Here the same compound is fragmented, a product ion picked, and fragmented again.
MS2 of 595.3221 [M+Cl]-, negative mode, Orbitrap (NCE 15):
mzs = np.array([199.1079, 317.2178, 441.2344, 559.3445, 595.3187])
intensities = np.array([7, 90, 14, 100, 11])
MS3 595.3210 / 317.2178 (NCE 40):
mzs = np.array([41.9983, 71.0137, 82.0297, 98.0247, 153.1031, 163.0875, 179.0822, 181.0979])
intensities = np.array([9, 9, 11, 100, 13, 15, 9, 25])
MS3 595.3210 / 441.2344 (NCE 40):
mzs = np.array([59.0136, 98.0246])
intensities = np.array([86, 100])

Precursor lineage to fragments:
C25H48ClN6O8-, minus C11H19ClN2O4 gives C14H29N4O4-
C25H48ClN6O8-, minus C5H15ClN2O gives C20H33N4O7-
Formula: C25H48N6O8
Smiles: CC(=O)N(O)CCCCCNC(=O)CCC(=O)N(O)CCCCCNC(=O)CCC(=O)N(O)CCCCCN
Name: deferoxamine
